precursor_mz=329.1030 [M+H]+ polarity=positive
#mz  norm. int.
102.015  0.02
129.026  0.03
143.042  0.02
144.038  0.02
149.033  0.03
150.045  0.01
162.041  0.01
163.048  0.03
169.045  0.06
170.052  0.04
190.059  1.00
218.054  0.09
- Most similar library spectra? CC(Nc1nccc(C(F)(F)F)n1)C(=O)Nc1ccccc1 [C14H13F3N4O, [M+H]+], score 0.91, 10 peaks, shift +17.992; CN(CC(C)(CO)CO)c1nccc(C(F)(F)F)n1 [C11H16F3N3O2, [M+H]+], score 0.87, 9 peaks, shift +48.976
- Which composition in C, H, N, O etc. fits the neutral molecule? C14H12F4N4O
- Exercise: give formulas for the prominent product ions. 218.054 C8H7F3N3O+, 170.052 C7H6F2N3+, 129.026 C5H3F2N2+
- Which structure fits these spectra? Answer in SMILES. CN(CC(=O)Nc1cccc(F)c1)c1nccc(C(F)(F)F)n1
- Instrument: Bruker timsTOF Pro 2
- Energy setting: stepped 20/40/60 eV
- CCS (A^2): 171.7
